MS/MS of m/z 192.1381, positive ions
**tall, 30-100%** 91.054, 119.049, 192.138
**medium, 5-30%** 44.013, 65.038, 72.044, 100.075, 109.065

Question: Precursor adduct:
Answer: [M+H]+
Question: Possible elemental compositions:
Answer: C12H17NO (-1.0 ppm)
Question: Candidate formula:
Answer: C12H17NO
Question: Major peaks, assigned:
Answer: 119.049 C8H7O+; 100.075 C5H10NO+; 91.054 C7H7+; 72.044 C3H6NO+
Question: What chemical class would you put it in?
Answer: Toluenes
Question: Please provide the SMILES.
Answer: CCN(CC)C(=O)c1cccc(C)c1
Question: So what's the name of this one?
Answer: Diethyltoluamide
Question: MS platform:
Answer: Orbitrap ID-X
Question: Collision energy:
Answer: stepped or merged NCE 20/30/60
